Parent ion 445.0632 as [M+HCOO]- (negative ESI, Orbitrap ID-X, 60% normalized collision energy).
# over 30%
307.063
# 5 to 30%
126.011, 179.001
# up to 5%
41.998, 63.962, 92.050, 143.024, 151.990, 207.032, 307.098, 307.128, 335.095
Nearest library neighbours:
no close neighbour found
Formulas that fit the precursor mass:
C20H17ClN2O3S (+0.4 ppm), C20H14ClF5O (-0.8 ppm), C12H15F3N4O6S (-3.6 ppm), C17H15ClF6O2 (-3.7 ppm), C25H14ClFO2 (-4.1 ppm); 124 CHNOPSFCl formulas within 5 ppm
Determine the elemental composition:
C20H17ClN2O3S
Annotated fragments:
307.063 C18H12ClN2O-; 179.001 C8H4ClN2O-; 63.962 O2S-
Which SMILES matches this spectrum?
O=C(Nc1ccc(Cl)c(N2CCCS2(=O)=O)c1)c1cccc2ccccc12
